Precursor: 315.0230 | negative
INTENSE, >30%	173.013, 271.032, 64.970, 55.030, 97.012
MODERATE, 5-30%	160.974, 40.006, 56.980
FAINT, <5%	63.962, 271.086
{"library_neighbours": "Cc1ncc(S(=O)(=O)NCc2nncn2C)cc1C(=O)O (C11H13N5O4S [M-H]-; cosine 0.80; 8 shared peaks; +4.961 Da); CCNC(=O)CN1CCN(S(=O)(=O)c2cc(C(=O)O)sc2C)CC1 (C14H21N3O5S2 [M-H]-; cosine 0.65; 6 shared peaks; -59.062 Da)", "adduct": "[M-H]-", "formula": "C10H12N4O4S2", "precursor_ion": "C10H11N4O4S2-", "fragments": "271.032 C9H11N4O2S2-; 173.013 C4H5N4O2S-; 64.970 HO2S-", "smiles": "Cc1csc(C(=O)O)c1S(=O)(=O)NCc1nncn1C", "instrument": "Orbitrap ID-X, MSn scans merged into one pseudo-MS2", "collision_energy": "NCE 15/20/40/60 merged"}
